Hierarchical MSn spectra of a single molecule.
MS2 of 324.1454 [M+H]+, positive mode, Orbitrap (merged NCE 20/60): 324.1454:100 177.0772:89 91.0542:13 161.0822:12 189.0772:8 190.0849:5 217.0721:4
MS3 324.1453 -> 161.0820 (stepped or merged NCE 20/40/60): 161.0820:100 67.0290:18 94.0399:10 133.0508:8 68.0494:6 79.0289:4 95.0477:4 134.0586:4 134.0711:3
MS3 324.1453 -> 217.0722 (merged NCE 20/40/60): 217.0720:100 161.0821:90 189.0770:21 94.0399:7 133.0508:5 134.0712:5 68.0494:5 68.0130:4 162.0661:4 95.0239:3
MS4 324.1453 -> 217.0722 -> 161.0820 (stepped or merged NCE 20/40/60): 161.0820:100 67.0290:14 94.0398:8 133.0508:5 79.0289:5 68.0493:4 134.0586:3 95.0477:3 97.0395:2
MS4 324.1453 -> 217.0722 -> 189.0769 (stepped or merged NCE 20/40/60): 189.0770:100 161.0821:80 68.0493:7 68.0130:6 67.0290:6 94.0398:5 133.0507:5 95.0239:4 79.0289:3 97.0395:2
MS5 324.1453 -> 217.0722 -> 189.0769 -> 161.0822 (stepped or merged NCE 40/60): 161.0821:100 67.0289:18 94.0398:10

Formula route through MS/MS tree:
C17H18N5O2+ -(C9H9NO2)-> C8H9N4+
C17H18N5O2+ -(C7H9N)-> C10H9N4O2+ -(C2O2)-> C8H9N4+
C17H18N5O2+ -(C7H9N)-> C10H9N4O2+ -(CO)-> C9H9N4O+ -(CO)-> C8H9N4+
formula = C17H17N5O2
smiles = O=C(Cn1cnc2nc3n(c2c1=O)CCC3)NCc1ccccc1
